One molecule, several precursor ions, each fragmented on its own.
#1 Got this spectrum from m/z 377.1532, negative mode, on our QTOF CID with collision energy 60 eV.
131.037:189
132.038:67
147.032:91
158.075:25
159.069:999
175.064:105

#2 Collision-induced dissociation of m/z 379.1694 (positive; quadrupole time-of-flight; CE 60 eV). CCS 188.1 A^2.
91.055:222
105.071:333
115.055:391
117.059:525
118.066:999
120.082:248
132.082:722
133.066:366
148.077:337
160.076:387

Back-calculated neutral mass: 378.1605 from 377.1532 as [M-H]-, 378.1621 from 379.1694 as [M+H]+.
Based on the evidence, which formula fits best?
C19H26N2O4S
Major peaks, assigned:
from the [M-H]- precursor, 159.069 C10H9NO-
Resolved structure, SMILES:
O=C1CCCc2cc(S(=O)(=O)N3CCCC3C3CCOCC3)ccc2N1
Substance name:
7-{[2-(oxan-4-yl)pyrrolidin-1-yl]sulfonyl}-2,3,4,5-tetrahydro-1H-1-benzazepin-2-one
